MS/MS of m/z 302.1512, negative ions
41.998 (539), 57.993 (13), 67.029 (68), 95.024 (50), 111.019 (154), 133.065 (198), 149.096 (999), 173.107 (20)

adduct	[M-H]-
candidate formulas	C16H21N3O3 (+0.6 ppm), C14H23F2N3S (+1.3 ppm), C9H21N9OS (-1.7 ppm), C13H22FN3O4 (-3.2 ppm), C11H22ClN7O (+3.4 ppm); 12 CHNOPSFCl formulas within 5 ppm
formula	C16H21N3O3
fragments	41.998 CNO-
rdbe	8
groups	amide, benzene ring
smiles	Cc1nonc1NC(=O)C(C)Oc1ccc(C(C)(C)C)cc1
instrument	Orbitrap ID-X
collision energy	60% (normalized)
